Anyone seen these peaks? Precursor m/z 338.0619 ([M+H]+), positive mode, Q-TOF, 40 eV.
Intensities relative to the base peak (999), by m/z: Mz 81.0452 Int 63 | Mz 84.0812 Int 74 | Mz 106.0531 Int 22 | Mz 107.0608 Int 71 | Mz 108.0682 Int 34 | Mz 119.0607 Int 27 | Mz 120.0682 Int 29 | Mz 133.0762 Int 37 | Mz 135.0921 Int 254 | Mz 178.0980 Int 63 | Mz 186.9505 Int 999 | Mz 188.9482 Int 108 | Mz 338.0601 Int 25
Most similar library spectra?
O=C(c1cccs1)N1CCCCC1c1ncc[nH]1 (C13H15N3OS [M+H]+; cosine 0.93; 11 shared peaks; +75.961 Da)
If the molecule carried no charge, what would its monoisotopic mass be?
337.0538
Molecular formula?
C13H16BrN5O
Molecular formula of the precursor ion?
C13H17BrN5O+
Notable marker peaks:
84.0812 = tetrahydropyridinium (piperidine type)
State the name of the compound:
1-(4-bromo-1-methyl-1H-pyrazole-5-carbonyl)-2-(1H-imidazol-2-yl)piperidine
Any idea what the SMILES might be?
Cn1ncc(Br)c1C(=O)N1CCCCC1c1ncc[nH]1
